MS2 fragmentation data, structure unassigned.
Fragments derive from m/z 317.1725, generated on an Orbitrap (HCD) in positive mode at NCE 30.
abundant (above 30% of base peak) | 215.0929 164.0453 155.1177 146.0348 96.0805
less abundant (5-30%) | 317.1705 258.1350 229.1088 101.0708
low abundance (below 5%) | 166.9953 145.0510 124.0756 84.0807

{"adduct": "[M+H]+", "formula": "C15H20N6O2", "groups": "amide; tertiary amine; piperidine; pyrazole; pyrimidine", "smiles": "CNC(=O)CN1CCC(NC(=O)c2cnn3cccnc23)CC1"}
